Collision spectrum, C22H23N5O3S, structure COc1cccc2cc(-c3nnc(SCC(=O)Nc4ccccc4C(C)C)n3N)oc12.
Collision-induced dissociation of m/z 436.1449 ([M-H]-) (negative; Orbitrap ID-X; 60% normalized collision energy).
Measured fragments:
high (>30%): [57.9754 201.9966 217.0202 245.0262]
mid (5-30%): [147.0448 261.0447 332.1280 347.1517]
